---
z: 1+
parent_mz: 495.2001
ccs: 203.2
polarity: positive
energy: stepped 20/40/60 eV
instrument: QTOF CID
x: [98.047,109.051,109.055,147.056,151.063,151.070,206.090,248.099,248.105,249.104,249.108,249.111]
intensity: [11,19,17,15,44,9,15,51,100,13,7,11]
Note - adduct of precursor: [2M+H]+. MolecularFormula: C12H13N3O3. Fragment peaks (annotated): 248.105 C12H14N3O3+; 147.056 C8H7N2O+. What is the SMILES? CC(=O)Nc1ccc(OCc2nnc(C)o2)cc1.
